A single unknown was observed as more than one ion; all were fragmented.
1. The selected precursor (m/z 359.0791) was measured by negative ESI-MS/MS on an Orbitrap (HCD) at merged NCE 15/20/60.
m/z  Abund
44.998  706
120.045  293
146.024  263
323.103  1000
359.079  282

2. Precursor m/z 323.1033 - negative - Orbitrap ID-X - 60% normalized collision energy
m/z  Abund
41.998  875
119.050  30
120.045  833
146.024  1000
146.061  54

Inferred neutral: 324.1097 from 359.0791 as [M+Cl]-; 324.1106 from 323.1033 as [M-H]-
1. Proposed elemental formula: C18H16N2O4
2. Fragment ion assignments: from the [M-H]- precursor, 146.061 C9H8NO-, 146.024 C8H4NO2-, 120.045 C7H6NO-, 119.050 C8H7O-, 41.998 CNO-
3. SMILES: O=C1c2ccccc2C(O)N1CCN1C(=O)c2ccccc2C1O
